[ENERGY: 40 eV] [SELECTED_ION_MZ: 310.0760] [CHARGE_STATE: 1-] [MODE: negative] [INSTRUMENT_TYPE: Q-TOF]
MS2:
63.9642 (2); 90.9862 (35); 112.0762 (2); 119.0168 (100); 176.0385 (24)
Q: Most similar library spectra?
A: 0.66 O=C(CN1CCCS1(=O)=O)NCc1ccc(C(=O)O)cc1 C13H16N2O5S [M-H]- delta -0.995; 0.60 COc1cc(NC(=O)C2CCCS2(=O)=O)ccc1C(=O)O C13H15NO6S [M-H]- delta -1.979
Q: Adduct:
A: [M-H]-
Q: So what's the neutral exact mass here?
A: 311.0827
Q: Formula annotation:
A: C14H17NO5S
Q: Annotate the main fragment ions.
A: 176.0385 C6H10NO3S-, 119.0168 C4H7O2S-, 90.9862 C2H3O2S-
Q: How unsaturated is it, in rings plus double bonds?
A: 7
Q: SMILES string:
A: C1CC(C(=O)N(C)Cc2ccc(C(=O)O)cc2)S(=O)(=O)C1
